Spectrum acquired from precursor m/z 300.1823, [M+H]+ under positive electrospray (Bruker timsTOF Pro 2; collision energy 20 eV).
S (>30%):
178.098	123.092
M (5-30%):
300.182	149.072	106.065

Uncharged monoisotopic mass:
299.1746
Which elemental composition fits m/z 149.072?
C8H9N2O+
Deduce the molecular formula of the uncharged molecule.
C16H21N5O
Ring/double-bond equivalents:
9
What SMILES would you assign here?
Cc1cccc(CNC(=O)Nc2cnc(C(C)(C)C)nc2)n1
